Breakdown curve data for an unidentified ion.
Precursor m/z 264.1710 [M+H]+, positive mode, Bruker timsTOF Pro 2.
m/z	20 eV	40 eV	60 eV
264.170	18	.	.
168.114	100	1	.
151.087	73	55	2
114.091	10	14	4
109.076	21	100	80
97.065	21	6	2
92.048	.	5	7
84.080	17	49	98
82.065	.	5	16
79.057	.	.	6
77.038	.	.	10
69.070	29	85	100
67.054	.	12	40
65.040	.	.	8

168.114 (C8H14N3O+) dominates at low energy and 69.070 (C5H9+) at high energy.
Provide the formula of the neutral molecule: C14H21N3O2
Elucidated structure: C1CCC(C(=O)NC2(c3noc(C)n3)CCCC2)C1
